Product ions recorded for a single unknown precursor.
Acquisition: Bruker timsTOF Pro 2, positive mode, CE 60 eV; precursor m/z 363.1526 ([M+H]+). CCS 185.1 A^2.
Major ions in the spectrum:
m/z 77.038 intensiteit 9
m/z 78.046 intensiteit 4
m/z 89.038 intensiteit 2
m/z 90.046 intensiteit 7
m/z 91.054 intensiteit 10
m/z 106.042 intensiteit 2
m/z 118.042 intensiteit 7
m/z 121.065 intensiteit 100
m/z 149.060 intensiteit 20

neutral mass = 362.1442
precursor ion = C19H21F2N2O3+
fragments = 149.060 C9H9O2+, 121.065 C8H9O+, 91.054 C7H7+
formula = C19H20F2N2O3
smiles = c1ccc(F)c(NC(=O)CN(CC)Cc2ccc(C(=O)OC)cc2)c1F
